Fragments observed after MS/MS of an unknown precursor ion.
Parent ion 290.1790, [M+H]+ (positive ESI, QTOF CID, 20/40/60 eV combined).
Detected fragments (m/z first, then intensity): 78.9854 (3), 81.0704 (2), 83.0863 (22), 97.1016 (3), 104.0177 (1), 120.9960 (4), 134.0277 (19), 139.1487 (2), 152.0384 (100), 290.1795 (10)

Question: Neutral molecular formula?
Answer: C14H27NO3S
Question: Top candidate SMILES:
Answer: CN(C(=O)CS(C)(=O)=O)C1CCC(C(C)(C)C)CC1
